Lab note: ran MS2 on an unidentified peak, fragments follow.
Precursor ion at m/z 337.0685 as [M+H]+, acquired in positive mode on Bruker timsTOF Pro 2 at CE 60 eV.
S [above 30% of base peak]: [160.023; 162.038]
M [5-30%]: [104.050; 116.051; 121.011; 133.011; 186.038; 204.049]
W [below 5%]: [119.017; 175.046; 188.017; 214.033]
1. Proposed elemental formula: C15H16N2O3S2
2. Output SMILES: CN(C(=O)c1cnc(-c2ccccc2)s1)C1CCS(=O)(=O)C1
